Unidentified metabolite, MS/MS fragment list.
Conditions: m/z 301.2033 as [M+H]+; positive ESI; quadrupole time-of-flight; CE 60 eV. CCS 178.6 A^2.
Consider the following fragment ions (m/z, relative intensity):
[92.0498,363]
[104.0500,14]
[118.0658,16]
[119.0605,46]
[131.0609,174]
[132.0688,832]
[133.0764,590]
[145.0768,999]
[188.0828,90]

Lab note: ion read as [M+H]+, so M = 301.2033 - 1.0073 = 300.1960 Da.
10 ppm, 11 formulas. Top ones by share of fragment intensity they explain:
C14H25FN4O2 -0.4 ppm, 12%
C15H29N2O2P -2.1 ppm, 12%
C17H24N4O +3.4 ppm, 100%
C10H21FN10 +8.5 ppm, 60%
Note: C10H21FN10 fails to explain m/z 188.0828, but C17H24N4O accounts for it as C10H10N3O+.
C17H24N4O (+3.4 ppm, RDBE 8) gives the best fit to the product ions.
MS2 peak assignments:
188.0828 C10H10N3O+, loss of C7H15N
145.0768 C9H9N2+, loss of C8H16N2O
133.0764 C8H9N2+, loss of C9H16N2O
132.0688 C8H8N2+, loss of C9H17N2O
131.0609 C8H7N2+, loss of C9H18N2O
119.0605 C7H7N2+, loss of C10H18N2O
92.0498 C6H6N+, loss of C11H19N3O
Proposed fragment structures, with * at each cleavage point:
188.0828 *C(=O)NCCc1nc2ccccc2[nH]1
145.0768 *CCc1nc2ccccc2[nH]1
133.0764 *Cc1nc2ccccc2[nH]1
132.0688 *Cc1nc2ccccc2[nH]1
Thus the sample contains 3-[2-(1H-1,3-benzodiazol-2-yl)ethyl]-1-(2-methylcyclohexyl)urea (C17H24N4O), drawn as CC1CCCCC1NC(=O)NCCc1nc2ccccc2[nH]1.
